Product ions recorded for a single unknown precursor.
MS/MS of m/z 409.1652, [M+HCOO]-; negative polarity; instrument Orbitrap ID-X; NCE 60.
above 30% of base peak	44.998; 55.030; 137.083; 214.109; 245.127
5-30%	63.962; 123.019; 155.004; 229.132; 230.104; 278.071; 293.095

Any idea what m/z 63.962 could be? O2S-. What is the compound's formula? C16H24N6O2S. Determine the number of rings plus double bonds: 8. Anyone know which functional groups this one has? aniline nitrogen; sulfonamide; pyridine; pyrrolidine. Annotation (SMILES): CC(C)c1nnc(CNc2ccc(S(=O)(=O)N3CCCC3)cn2)n1C.
